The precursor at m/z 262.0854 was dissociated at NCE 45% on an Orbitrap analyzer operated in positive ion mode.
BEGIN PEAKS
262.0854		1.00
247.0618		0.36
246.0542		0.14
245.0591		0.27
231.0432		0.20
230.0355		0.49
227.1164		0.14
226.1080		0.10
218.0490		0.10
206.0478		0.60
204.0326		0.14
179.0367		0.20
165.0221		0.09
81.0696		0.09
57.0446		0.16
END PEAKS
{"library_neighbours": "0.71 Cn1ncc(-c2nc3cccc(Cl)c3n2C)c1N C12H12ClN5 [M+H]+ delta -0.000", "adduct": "[M+H]+", "formula": "C12H12ClN5", "neutral_losses": "CH3 (a methyl radical) to 247.0618, H3N (ammonia) to 245.0591", "smiles": "c1(-c2nc3cc(Cl)ccc3n2C)cnn(C)c1N", "name": "4-(5-chloro-1-methyl-1H-1,3-benzodiazol-2-yl)-1-methyl-1H-pyrazol-5-amine"}
